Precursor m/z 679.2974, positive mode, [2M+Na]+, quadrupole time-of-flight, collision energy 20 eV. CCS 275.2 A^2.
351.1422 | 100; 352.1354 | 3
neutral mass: 328.1535
formula: C17H20N4O3
fragments: 351.1422 C17H20N4NaO3+
